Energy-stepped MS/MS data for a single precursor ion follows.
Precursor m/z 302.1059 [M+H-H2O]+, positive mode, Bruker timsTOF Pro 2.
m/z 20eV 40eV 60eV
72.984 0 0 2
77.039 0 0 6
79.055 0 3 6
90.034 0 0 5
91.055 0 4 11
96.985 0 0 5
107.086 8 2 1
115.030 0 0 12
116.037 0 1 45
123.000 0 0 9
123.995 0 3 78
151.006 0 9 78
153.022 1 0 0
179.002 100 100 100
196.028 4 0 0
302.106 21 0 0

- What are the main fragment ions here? 179.002 C8H4ClN2O+; 151.006 C7H4ClN2+; 116.037 C7H4N2+; 115.030 C7H3N2+; 91.055 C7H7+
- What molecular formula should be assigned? C16H18ClN3O2
- Canonical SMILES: O=C(NCC1(C2(O)CCC2)CC1)c1cnn2cccc(Cl)c12
